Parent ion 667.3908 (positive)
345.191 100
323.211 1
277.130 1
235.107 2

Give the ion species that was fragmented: [2M+Na]+
Monoisotopic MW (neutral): 322.2005
Formula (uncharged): C16H26N4O3
Which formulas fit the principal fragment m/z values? 345.191 C16H26N4NaO3+
Proposed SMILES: C1CCCC1c1noc(CCC(=O)NCC2CN(C)CCO2)n1
Compound: 3-(3-cyclopentyl-1,2,4-oxadiazol-5-yl)-N-[(4-methylmorpholin-2-yl)methyl]propanamide
Which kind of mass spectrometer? Bruker timsTOF Pro 2
Energy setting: 20/40/60 eV combined
Collision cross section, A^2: 254.9
